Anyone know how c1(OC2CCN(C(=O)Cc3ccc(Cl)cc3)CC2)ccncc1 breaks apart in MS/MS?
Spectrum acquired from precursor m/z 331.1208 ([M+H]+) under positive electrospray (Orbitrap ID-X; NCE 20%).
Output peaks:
strong (>30%): 96.044 236.083
medium (5-30%): 84.080 248.047
weak (<5%): 123.091
